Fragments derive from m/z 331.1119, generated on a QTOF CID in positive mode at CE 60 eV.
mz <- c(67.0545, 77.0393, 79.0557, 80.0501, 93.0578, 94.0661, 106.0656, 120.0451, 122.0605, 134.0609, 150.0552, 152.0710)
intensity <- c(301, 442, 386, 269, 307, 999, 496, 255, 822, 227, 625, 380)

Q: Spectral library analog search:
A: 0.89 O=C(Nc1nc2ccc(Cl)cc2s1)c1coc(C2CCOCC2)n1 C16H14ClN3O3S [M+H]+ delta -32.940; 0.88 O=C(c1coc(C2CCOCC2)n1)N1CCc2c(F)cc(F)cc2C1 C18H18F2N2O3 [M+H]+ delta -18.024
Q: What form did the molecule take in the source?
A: [M+H]+
Q: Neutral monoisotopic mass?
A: 330.1038
Q: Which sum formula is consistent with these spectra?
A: C17H18N2O3S
Q: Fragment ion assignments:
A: 150.0552 C8H8NO2+; 122.0605 C7H8NO+; 106.0656 C7H8N+; 94.0661 C6H8N+; 77.0393 C6H5+
Q: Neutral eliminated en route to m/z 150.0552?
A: C9H11NOS
Q: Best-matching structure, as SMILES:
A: O=C(c1coc(C2CCOCC2)n1)N1CCSc2ccccc21
Q: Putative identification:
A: 4-[2-(oxan-4-yl)-1,3-oxazole-4-carbonyl]-3,4-dihydro-2H-1,4-benzothiazine
